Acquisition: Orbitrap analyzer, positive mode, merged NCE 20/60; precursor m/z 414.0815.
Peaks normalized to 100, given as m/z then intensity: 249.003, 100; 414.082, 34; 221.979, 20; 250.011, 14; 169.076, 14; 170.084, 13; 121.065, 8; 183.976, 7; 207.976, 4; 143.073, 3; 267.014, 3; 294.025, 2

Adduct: [M+H]+
Formula: C20H20BrN3O2
Smiles: O=C(NCCc1ccc(O)cc1)C1CCC2=Nc3ccc(Br)cc3CN21
Name: (Rac)-NMDAR antagonist 1
